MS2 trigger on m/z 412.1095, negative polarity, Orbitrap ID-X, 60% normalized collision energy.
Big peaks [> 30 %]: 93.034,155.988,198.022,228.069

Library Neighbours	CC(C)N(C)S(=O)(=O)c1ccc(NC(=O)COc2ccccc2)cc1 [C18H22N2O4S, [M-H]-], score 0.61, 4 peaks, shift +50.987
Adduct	[M+Cl]-
Neutral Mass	377.1409
Formula	C18H23N3O4S
Precursor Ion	C18H23ClN3O4S-
Smiles	CCC(C)NS(=O)(=O)c1ccc(OCC(=O)NCc2ccncc2)cc1
